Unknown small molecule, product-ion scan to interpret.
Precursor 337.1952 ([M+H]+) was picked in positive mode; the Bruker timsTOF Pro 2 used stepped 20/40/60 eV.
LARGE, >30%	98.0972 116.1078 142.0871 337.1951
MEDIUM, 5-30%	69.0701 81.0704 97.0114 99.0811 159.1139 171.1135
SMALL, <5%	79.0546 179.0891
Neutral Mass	336.1871
Precursor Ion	C18H29N2O2S+
Fragments	142.0871 C7H12NO2+; 116.1078 C6H14NO+; 98.0972 C6H12N+
Formula	C18H28N2O2S
Rdbe	6
Groups	alcohol, urea, pyrrolidine, thiophene
Smiles	CC(O)C1CCN(C(=O)NCC2(c3cccs3)CCCCC2)C1
Name	3-(1-hydroxyethyl)-N-{[1-(thiophen-2-yl)cyclohexyl]methyl}pyrrolidine-1-carboxamide
